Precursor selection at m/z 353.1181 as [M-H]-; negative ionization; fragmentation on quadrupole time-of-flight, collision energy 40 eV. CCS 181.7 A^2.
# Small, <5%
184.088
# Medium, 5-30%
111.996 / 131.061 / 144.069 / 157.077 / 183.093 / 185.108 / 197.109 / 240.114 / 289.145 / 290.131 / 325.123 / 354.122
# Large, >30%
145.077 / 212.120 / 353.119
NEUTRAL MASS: 354.1247
PRECURSOR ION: C19H18ClN4O-
FRAGMENTS: 212.120 C13H14N3-, 145.077 C9H9N2-, 131.061 C8H7N2-
FORMULA: C19H19ClN4O
RDBE: 12
GROUPS: amide; benzene ring; pyridine; piperidine; imidazole; aryl chloride
SMILES: Cc1ccc2[nH]c(C3CCCN(C(=O)c4ccncc4Cl)C3)nc2c1
